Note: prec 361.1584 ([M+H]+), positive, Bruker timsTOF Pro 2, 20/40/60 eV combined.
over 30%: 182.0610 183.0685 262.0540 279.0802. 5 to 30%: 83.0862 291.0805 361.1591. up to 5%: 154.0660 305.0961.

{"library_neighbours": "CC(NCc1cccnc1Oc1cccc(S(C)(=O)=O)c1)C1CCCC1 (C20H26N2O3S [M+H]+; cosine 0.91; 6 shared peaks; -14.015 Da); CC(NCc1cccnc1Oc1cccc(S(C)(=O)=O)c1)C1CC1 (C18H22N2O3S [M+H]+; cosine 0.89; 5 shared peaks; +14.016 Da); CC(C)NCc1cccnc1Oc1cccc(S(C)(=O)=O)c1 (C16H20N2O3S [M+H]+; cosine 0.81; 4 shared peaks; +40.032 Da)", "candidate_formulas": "C19H21F5O (-0.4 ppm), C10H26FN6O3PS (+0.7 ppm), C19H24N2O3S (+1.0 ppm), C13H29ClN2O5S (+7.1 ppm), C16H25ClF4O2 (+8.9 ppm); 85 CHNOPSFCl formulas within 10 ppm", "formula": "C19H24N2O3S", "name": "{[2-(3-methanesulfonylphenoxy)pyridin-3-yl]methyl}[1-(1-methylcyclopropyl)ethyl]amine", "smiles": "CC(NCc1cccnc1Oc1cccc(S(C)(=O)=O)c1)C1(C)CC1"}
